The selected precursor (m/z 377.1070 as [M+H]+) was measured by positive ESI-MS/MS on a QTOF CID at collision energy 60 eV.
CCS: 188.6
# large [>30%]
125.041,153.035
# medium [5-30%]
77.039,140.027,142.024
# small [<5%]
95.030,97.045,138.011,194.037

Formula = C19H18ClFN2O3
Smiles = c1cccc(N2CCC(N(C)Cc3ccc(C(=O)O)cc3F)C2=O)c1Cl
